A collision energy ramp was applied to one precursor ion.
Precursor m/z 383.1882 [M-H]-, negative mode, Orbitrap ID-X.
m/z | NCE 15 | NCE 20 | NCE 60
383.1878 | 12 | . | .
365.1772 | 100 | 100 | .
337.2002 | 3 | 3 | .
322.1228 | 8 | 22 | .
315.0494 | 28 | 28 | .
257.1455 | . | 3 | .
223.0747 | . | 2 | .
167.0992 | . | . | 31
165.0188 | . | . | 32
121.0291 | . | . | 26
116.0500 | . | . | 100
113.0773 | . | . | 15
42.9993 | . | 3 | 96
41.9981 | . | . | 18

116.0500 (C8H6N-) becomes the base peak at high energy, while 365.1772 (C19H22BN4O3-) holds that role at low energy.
fragments: 365.1772 C19H22BN4O3-; 167.0992 C7H12BN2O2-; 116.0500 C8H6N-; 113.0773 C5H10BO2-; 42.9993 BO2-; 41.9981 CNO-
formula: C19H25BN4O4
smiles: c1(C(=O)NC(Cc2ccccc2)C(=O)NC(CC(C)C)B(O)O)cnccn1
name: Bortezomib
